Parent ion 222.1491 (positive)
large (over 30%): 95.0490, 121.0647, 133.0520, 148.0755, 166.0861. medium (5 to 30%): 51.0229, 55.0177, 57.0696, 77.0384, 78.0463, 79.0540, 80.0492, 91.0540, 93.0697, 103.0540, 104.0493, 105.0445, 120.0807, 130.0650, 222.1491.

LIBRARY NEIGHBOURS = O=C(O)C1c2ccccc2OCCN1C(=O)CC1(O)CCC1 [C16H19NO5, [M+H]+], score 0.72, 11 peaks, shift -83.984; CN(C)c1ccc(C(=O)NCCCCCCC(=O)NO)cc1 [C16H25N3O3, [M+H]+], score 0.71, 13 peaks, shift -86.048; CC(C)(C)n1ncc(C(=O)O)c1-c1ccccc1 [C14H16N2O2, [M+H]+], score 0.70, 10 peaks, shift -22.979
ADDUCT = [M+H-H2O]+
NEUTRAL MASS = 239.1521
FORMULA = C13H21NO3
CLASS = Benzene and substituted derivatives / Benzyl alcohols
SMILES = CC(C)(C)NCC(O)c1ccc(O)c(CO)c1
NAME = Salbutamol
INSTRUMENT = Orbitrap ID-X, MSn scans merged into one pseudo-MS2
COLLISION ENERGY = merged NCE 20/30/40/60
